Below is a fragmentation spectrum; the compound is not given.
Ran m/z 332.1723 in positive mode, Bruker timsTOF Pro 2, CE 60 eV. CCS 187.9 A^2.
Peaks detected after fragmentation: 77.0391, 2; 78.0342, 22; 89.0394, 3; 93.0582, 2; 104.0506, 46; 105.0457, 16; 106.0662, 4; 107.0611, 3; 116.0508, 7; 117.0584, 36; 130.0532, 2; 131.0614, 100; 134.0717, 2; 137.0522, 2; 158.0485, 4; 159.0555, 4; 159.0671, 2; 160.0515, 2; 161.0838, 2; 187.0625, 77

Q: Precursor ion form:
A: [M+H]+
Q: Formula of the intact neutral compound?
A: C16H21N5O3
Q: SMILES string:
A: CC(C)(C)C(O)CNC(=O)C(=O)Nc1c[nH]nc1-c1ccccn1
